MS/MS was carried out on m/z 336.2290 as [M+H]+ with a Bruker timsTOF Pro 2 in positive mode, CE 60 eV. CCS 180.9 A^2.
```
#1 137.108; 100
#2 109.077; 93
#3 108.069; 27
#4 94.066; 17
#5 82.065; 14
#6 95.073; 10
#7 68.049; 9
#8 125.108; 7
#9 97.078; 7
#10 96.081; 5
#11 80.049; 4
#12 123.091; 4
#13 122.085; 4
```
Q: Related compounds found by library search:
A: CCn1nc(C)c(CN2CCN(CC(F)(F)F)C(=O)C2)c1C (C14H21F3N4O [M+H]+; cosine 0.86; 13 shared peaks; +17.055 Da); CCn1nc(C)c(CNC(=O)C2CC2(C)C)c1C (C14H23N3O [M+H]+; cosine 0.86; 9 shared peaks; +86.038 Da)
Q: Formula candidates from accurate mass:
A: C16H34NO4P (-2.5 ppm), C18H29N3O3 (+2.5 ppm), C17H34ClNO3 (-3.0 ppm), C16H26FN7 (-4.9 ppm), C16H28F3N3O (+9.8 ppm); 16 CHNOPSFCl formulas within 10 ppm
Q: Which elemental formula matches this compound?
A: C18H29N3O3
Q: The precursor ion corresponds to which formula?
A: C18H30N3O3+
Q: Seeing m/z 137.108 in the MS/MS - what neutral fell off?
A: C10H17NO3
Q: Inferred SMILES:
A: CCn1nc(C)c(CN(C)C(=O)C2(C(=O)O)C(C)(C)C2(C)C)c1C
